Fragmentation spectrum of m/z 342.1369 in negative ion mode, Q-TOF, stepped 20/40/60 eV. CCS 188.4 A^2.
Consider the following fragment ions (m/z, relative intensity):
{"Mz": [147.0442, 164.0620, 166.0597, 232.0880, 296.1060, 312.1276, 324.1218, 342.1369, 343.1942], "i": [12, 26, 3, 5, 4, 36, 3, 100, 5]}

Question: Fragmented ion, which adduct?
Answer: [M-H]-
Question: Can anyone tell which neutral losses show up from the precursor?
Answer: CH2O (formaldehyde) to 312.1276
Question: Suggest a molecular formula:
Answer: C17H18FN5O2
Question: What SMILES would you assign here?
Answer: Cn1ccnc1C1OCCC1C(=O)NCc1nc2cc(F)ccc2[nH]1
Question: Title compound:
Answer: (2R,3R)-N-[(5-fluoro-1H-1,3-benzodiazol-2-yl)methyl]-2-(1-methyl-1H-imidazol-2-yl)oxolane-3-carboxamide
